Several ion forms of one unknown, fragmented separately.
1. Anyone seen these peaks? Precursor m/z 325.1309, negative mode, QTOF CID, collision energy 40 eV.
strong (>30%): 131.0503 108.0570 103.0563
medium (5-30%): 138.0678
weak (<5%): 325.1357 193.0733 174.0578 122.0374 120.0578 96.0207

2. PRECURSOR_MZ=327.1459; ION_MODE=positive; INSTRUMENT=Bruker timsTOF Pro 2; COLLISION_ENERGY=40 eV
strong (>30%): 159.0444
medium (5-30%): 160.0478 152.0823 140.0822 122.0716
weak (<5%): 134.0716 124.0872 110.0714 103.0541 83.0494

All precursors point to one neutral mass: 326.1382 from 325.1309 as [M-H]-; 326.1386 from 327.1459 as [M+H]+.
1. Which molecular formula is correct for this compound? C17H18N4O3
2. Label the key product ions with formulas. from the [M+H]+ precursor, 159.0444 C10H7O2+, 152.0823 C7H10N3O+, 140.0822 C6H10N3O+, 134.0716 C7H8N3+, 122.0716 C6H8N3+
3. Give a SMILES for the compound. Cc1c(C(=O)NCC2CCOC2c2ncn[nH]2)oc2ccccc12
4. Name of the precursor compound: rac-3-methyl-N-{[(2R,3R)-2-(1H-1,2,4-triazol-5-yl)oxolan-3-yl]methyl}-1-benzofuran-2-carboxamide
